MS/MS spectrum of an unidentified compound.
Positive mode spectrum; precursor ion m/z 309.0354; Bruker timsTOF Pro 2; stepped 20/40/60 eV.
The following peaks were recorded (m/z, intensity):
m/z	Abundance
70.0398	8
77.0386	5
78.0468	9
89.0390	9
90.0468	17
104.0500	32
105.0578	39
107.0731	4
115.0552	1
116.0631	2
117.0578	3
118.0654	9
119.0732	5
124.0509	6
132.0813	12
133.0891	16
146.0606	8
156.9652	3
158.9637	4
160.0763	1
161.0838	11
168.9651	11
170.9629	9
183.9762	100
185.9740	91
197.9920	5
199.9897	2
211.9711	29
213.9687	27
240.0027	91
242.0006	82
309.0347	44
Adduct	[M+H]+
Precursor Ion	C12H14BrN4O+
Formula	C12H13BrN4O
Smiles	Cc1cc(NC(=O)CCn2cncn2)ccc1Br
